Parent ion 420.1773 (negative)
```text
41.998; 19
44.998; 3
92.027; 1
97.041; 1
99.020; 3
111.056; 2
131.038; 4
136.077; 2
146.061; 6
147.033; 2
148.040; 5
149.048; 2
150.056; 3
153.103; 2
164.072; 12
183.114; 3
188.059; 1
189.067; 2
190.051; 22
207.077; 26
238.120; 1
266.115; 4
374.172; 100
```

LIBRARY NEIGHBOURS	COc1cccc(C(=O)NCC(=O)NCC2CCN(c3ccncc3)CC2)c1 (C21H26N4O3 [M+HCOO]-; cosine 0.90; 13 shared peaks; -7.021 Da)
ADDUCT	[M+HCOO]-
FORMULA	C19H25N3O5
FRAGMENTS	374.172 C19H24N3O5-, 266.115 C12H16N3O4-, 207.077 C10H11N2O3-, 190.051 C10H8NO3-, 164.072 C9H10NO2-, 148.040 C8H6NO2-, 146.061 C9H8NO-, 41.998 CNO-
NAME	2-[(3-methoxyphenyl)formamido]-N-[6-oxo-2-(oxolan-2-yl)piperidin-3-yl]acetamide
SMILES	COc1cccc(C(=O)NCC(=O)NC2CCC(=O)NC2C2CCCO2)c1
INSTRUMENT	Orbitrap ID-X, MSn scans merged into one pseudo-MS2
COLLISION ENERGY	merged NCE 15/20/40/60
